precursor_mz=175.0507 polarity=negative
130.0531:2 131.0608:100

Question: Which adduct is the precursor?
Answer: [M-H]-
Question: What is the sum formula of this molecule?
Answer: C9H8N2O2
Question: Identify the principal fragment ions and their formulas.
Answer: 131.0608 C8H7N2-
Question: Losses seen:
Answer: CO2 (carbon dioxide) to 131.0608
Question: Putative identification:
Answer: 5-methyl-1H-indazole-7-carboxylic acid
Question: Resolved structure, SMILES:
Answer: Cc1cc(C(=O)O)c2[nH]ncc2c1
Question: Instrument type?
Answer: Orbitrap ID-X
Question: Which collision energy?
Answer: NCE 30%
